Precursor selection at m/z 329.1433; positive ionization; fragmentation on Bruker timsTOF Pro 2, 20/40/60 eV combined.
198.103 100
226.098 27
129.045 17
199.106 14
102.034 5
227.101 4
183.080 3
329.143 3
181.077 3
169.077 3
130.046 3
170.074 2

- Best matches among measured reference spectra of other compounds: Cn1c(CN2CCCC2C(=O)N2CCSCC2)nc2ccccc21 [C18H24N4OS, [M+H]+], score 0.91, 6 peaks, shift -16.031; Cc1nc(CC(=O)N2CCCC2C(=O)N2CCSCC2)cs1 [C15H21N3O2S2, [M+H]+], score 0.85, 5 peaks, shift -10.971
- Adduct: [M+H]+
- Formulas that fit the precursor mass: C17H20N4OS (+0.7 ppm), C12H20F4N4S (+4.7 ppm), C11H22F2N4O3S (-6.2 ppm); 48 CHNOPSFCl formulas within 10 ppm
- Formula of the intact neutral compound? C17H20N4OS
- RDBE: 10
- Report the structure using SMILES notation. O=C(C1CCCN1c1cnc2ccccc2n1)N1CCSCC1
